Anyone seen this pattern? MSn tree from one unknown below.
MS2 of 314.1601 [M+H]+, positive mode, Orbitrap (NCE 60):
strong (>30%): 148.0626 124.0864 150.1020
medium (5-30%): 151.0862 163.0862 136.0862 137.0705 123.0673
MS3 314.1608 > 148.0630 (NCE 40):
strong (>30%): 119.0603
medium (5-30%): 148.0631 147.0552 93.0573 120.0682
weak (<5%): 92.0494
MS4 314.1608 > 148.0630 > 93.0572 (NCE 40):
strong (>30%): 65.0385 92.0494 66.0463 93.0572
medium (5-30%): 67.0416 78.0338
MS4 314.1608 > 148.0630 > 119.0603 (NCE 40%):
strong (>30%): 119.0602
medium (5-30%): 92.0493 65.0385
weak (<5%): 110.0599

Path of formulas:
C16H20N5O2+ -(C8H12N3O)-> C8H8N2O+ -(C2HNO)-> C6H7N+
C16H20N5O2+ -(C8H12N3O)-> C8H8N2O+ -(CHO)-> C7H7N2+
{"formula": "C16H19N5O2", "smiles": "COc1cc(N2CCN(c3nc(C)cc(C)n3)CC2=O)ccn1"}
